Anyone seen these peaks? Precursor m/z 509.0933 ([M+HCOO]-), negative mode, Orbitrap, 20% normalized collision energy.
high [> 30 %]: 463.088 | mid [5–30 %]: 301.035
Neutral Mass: 464.0955
Formula: C21H20O12
Fragments: 463.088 C21H19O12-, 301.035 C15H9O7-
Rdbe: 12
Class: Flavonoids
Np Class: Shikimates and Phenylpropanoids > Flavonoids > Flavonols
Groups: phenol, alcohol, glycoside, benzene ring
Name: Quercimeritrin
Smiles: O=c1c(O)c(-c2ccc(O)c(O)c2)oc2cc(OC3OC(CO)C(O)C(O)C3O)cc(O)c12
Reported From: Salix purpurea, Salix pentandroides, among others
